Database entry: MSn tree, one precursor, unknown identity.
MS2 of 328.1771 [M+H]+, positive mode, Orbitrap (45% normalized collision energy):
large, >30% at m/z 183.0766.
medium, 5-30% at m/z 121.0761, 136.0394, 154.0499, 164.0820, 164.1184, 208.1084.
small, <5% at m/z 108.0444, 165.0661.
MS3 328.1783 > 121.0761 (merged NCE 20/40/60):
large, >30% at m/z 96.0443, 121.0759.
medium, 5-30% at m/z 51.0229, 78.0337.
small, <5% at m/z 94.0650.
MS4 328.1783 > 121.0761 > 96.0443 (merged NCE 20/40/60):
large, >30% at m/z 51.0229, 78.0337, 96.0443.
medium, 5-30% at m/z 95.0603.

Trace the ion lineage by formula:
C17H22N5O2+ -(C10H13N3O2)-> C7H9N2+
formula: C17H21N5O2
smiles: Cc1nn(C)c(=O)c(C(=O)N2CCN(c3ccccn3)CC2)c1C
